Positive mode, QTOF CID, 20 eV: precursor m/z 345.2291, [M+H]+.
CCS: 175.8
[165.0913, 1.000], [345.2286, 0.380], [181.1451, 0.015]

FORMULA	C19H28N4O2
FRAGMENTS	165.0913 C10H13O2+
SMILES	COc1cc(C)c(CN(C)Cc2nnc3n2CCCCC3)cc1OC
